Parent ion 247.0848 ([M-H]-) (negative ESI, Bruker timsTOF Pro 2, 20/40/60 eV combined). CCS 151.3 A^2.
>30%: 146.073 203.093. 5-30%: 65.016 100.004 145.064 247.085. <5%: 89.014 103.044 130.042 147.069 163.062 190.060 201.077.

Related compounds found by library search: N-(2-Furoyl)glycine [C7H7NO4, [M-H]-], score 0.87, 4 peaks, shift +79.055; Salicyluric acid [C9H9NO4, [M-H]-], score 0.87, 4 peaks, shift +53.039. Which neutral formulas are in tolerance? C11H12N4O3 (+4.6 ppm), C9H14F2N4S (+5.5 ppm), C11H12F4N2 (-6.4 ppm), C11H20O2S2 (+6.5 ppm), C8H16ClF3N2O (+7.1 ppm); 15 CHNOPSFCl formulas within 10 ppm. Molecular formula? C11H12N4O3. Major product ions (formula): 203.093 C10H11N4O-, 146.073 C8H8N3-, 100.004 C3H2NO3-. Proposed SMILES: Cc1cc(C)n2ncc(C(=O)NCC(=O)O)c2n1.
